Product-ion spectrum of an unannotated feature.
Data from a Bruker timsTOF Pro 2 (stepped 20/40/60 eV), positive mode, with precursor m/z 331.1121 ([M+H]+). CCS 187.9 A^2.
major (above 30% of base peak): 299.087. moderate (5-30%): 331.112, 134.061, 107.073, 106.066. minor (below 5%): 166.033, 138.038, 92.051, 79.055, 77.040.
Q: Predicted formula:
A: C17H18N2O3S
Q: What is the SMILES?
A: C1(c2csc(NC(=O)Cc3ccc(C)nc3)c2C(=O)OC)CC1
